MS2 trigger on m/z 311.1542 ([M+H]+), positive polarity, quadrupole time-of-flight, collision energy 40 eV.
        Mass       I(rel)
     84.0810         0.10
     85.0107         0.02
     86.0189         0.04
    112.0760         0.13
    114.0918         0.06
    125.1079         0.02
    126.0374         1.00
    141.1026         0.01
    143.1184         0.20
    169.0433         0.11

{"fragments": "169.0433 C7H9N2OS+; 143.1184 C7H15N2O+; 126.0374 C6H8NS+; 114.0918 C6H12NO+; 112.0760 C6H10NO+; 84.0810 C5H10N+", "diagnostic_ions": "84.0810 = tetrahydropyridinium (piperidine type)", "formula": "C14H22N4O2S", "smiles": "CNC(=O)C1CCCN(C(=O)NCc2nc(C)c(C)s2)C1"}
